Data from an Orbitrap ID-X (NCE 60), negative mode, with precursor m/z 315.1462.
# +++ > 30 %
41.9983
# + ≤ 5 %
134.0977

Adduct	[M-H]-
Neutral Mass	316.1535
Candidate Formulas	C16H20N4O3 (-0.2 ppm), C13H24ClF3N2O (+1.7 ppm), C9H20N10OS (-2.4 ppm); 19 CHNOPSFCl formulas within 5 ppm
Formula	C16H20N4O3
Precursor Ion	C16H19N4O3-
Smiles	CCc1ccc(NC(=O)NCc2cn(C)c(=O)[nH]c2=O)cc1C
